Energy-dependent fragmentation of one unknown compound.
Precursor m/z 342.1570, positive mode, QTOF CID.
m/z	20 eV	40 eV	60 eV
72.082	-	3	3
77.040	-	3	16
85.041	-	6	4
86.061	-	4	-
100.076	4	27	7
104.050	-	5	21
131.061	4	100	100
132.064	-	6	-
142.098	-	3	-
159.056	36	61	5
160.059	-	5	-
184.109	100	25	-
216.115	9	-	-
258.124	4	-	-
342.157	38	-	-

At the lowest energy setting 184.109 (C8H14N3O2+) is the base peak; at the highest, 131.061 (C8H7N2+) is.
Question: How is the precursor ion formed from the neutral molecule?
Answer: [M+H]+
Question: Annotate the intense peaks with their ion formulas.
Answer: 184.109 C8H14N3O2+; 159.056 C9H7N2O+; 131.061 C8H7N2+; 100.076 C5H10NO+; 77.040 C6H5+
Question: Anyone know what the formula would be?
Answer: C17H19N5O3
Question: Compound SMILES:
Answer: O=C(Cc1n[nH]c2ccccc12)N1CC(C)OC(c2nnc(C)o2)C1
